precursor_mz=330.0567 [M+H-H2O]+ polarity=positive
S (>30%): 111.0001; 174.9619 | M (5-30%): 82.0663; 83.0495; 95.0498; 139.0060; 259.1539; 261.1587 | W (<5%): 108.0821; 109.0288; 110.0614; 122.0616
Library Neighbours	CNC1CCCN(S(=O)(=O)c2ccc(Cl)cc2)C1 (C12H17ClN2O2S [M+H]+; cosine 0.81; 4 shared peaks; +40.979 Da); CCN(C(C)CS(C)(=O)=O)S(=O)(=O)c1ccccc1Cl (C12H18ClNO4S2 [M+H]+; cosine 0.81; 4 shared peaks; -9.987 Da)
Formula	C14H18ClNO5S
Smiles	Clc1ccc(S(=O)(=O)NCC(C(=O)O)C2CCOCC2)cc1
Name	3-(4-chlorobenzenesulfonamido)-2-(oxan-4-yl)propanoic acid
Instrument	Bruker timsTOF Pro 2
Collision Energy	40 eV
Ccs	172.2
